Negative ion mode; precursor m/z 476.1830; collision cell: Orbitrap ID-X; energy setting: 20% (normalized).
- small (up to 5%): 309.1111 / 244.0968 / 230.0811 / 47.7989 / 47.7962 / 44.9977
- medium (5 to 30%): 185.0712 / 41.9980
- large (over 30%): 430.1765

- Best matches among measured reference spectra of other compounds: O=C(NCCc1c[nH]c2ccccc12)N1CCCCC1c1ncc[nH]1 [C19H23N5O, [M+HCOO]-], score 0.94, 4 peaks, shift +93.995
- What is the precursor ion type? [M+HCOO]-
- Monoisotopic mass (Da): 431.1845
- Elemental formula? C25H25N3O4
- Which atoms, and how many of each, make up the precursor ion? C26H26N3O6-
- Class-specific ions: 41.9980 = cyanate
- SMILES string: c1cc(COc2cn(C)c(C(=O)NCCc3c[nH]c4ccccc34)cc2=O)cc(OC)c1
